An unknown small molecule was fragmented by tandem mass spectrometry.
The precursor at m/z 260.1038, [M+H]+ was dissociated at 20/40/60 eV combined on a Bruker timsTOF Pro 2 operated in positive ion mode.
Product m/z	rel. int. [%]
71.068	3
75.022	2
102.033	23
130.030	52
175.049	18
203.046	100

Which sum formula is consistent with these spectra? C13H13N3O3. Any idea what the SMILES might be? O=C(Cn1[nH]c(=O)c2ccccc2c1=O)NC1CC1.
